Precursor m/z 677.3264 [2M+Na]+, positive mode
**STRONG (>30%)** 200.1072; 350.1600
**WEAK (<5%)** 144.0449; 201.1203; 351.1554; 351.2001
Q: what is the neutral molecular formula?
C17H21N5O2
What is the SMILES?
COCc1n[nH]c(NC(=O)c2cn(CC(C)C)c3ccccc23)n1
Which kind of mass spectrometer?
Bruker timsTOF Pro 2
Which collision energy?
60 eV
CCS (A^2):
243.1
